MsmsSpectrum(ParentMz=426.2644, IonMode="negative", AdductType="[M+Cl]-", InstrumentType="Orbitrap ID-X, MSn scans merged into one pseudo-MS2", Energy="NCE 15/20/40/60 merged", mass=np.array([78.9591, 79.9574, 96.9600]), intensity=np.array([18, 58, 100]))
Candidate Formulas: C21H37N5O2 (+0.7 ppm), C18H38FN5O3 (-2.2 ppm), C20H42ClN3O2 (-4.0 ppm), C20H41NO6 (+4.1 ppm); 7 CHNOPSFCl formulas within 5 ppm
Formula: C21H37N5O2
Precursor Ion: C21H37ClN5O2-
Name: rac-3-(4,4-diethylcyclohexyl)-1-{[(2R,3R)-4-methyl-3-(1-methyl-1H-pyrazol-4-yl)morpholin-2-yl]methyl}urea
Smiles: CCC1(CC)CCC(NC(=O)NCC2OCCN(C)C2c2cnn(C)c2)CC1
